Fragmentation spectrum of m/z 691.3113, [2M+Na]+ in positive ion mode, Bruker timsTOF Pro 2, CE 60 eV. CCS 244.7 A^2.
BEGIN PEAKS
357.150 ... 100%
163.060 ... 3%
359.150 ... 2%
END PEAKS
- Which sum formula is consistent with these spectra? C17H20F2N4O
- Main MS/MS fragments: 357.150 C17H20F2N4NaO+
